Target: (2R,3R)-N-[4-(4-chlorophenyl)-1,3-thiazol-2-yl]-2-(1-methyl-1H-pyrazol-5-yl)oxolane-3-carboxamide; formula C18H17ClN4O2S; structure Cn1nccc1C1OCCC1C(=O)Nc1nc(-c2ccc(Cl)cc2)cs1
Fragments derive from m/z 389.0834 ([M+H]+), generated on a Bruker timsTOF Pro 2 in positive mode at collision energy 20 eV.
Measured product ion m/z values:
strong (>30%): 236.9894 153.1030
medium (5-30%): 389.0838
weak (<5%): 211.0100 179.0821
